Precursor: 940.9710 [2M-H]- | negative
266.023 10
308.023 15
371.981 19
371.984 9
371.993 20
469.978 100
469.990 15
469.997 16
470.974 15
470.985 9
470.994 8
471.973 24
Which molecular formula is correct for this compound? C18H15Cl2N3O4S2. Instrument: Bruker timsTOF Pro 2. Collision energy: stepped 20/40/60 eV. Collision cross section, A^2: 285.9.
